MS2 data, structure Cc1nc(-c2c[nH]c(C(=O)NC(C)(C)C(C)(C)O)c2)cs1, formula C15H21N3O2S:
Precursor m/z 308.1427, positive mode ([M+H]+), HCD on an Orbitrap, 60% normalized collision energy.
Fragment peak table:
{(191.0274 100.0) <C9H7N2OS+>,(163.0325 92.1) <C8H7N2S+>,(122.0059 70.1),(136.0216 31.6),(107.0603 25.5),(83.0854 21.0) <C6H11+>,(55.0542 20.7) <C4H7+>,(150.0009 20.7),(100.1120 17.2) <C6H14N+>,(165.0482 15.6) <C8H9N2S+>,(209.0381 12.4),(149.0706 11.5) <C8H9N2O+>}
